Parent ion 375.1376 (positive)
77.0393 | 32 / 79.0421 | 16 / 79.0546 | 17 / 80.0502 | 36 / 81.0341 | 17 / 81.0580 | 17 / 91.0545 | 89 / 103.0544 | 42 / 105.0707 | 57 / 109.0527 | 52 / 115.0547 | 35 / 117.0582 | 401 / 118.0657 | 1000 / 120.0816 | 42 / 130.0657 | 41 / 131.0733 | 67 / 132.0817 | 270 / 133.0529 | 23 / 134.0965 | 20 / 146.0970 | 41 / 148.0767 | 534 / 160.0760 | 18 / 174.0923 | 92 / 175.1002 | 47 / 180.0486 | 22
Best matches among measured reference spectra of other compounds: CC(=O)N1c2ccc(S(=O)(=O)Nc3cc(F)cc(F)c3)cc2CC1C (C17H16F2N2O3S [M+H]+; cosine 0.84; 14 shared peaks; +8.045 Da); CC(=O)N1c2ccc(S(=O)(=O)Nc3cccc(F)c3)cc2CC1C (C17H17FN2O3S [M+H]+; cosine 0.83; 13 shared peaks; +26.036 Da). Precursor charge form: [M+H]+. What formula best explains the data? C19H22N2O4S. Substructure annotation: amide, aniline nitrogen, sulfonamide, benzene ring. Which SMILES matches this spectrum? CCOc1cccc(NS(=O)(=O)c2ccc3c(c2)CC(C)N3C(C)=O)c1. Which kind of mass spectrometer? Bruker timsTOF Pro 2. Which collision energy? 60 eV. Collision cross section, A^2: 194.2.
